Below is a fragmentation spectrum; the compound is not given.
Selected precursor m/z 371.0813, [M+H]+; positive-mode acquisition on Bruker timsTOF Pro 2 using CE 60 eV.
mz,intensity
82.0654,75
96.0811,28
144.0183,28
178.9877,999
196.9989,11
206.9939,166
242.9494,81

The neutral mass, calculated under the [M+H]+ assumption, is 371.0813 - 1.0073 = 370.0740 Da.
Mass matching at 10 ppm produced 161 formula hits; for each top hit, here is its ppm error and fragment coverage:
C17H20ClFN2S2 -0.1 ppm, 100%
C10H19F4N2O4PS +0.3 ppm, 100%
C9H15F5N4O4S +1.6 ppm, 100%
C15H16F2N4OS2 +1.8 ppm, 100%
C14H18ClF3N2O2S +2.9 ppm, 100%
NOTE: C14H18ClF3N2O2S and C17H20ClFN2S2 tie on coverage -> reporting C14H18ClF3N2O2S (+2.9 ppm, RDBE 5)
MS2 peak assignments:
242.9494 C7H3ClF3O2S+, loss of C7H16N2
178.9877 C7H3ClF3+, loss of C7H16N2O2S
82.0654 C5H8N+, loss of C9H11ClF3NO2S
Cleavage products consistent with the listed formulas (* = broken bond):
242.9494 *S(=O)(=O)c1ccc(Cl)c(C(F)(F)F)c1
178.9877 *c1ccc(Cl)c(C(F)(F)F)c1
82.0654 *C1CCCN(*)C1
The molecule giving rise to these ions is CNCC1CCCN(S(=O)(=O)c2ccc(Cl)c(C(F)(F)F)c2)C1 (C14H18ClF3N2O2S).
Caveat: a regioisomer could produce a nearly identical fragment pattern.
